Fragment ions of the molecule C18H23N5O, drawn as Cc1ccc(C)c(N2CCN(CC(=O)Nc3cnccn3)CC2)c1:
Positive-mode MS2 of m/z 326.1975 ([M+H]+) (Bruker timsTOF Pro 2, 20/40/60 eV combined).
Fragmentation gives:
Ion m/z: 132.0815 136.0513 144.0818 145.0886 160.1130 188.1316 203.1548 326.1980
RA: 85 96 84 118 284 194 638 1000
CCS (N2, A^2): 185.4
